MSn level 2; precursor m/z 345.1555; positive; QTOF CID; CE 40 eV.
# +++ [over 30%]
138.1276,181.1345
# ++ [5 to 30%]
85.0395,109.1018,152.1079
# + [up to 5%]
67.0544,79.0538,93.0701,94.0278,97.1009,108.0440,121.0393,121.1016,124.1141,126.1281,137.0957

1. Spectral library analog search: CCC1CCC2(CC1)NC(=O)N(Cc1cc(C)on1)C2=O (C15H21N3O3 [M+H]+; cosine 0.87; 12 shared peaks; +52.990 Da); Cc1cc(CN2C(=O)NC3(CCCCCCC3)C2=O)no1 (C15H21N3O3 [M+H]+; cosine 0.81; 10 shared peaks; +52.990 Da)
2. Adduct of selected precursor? [M+H]+
3. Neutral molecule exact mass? 344.1485
4. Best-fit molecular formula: C17H20N4O4
5. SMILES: O=C1NC2(CCCCCCC2)C(=O)N1Cc1nc(-c2ccoc2)no1
